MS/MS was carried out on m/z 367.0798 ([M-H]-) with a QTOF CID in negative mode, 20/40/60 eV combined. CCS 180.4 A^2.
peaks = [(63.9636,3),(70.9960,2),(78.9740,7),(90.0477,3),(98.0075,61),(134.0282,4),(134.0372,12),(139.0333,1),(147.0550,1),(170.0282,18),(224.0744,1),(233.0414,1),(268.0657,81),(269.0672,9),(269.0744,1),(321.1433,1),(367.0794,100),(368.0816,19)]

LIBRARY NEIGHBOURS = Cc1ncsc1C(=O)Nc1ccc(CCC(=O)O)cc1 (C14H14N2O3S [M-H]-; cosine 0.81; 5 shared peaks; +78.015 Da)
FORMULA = C16H20N2O4S2
PRECURSOR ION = C16H19N2O4S2-
FRAGMENTS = 268.0657 C12H14NO4S-; 170.0282 C7H8NO2S-; 134.0372 C8H6O2-; 134.0282 C4H8NO2S-; 98.0075 C4H4NS-; 90.0477 C7H6-; 78.9740 HNO2S-
GROUPS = carboxylic acid, sulfonamide, benzene ring, thiazole
SMILES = c1ccc(CS(=O)(=O)NC(C)(CC)c2nc(C)cs2)cc1C(=O)O
